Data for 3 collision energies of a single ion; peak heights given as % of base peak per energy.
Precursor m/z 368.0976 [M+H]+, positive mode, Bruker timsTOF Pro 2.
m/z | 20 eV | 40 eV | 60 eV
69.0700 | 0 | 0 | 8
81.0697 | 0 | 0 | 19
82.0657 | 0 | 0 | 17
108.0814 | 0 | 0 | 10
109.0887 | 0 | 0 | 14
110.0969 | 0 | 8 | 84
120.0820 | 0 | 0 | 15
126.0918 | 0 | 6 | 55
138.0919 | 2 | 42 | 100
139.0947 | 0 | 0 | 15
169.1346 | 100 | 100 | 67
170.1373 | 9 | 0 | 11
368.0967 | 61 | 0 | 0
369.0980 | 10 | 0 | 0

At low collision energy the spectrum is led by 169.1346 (C9H17N2O+); at high energy, 138.0919 (C8H12NO+) takes over.
Q: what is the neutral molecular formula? C16H22BrN3O2
Report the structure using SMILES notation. CNC(=O)C1CCN(C(C)C(=O)Nc2cccc(Br)c2)CC1
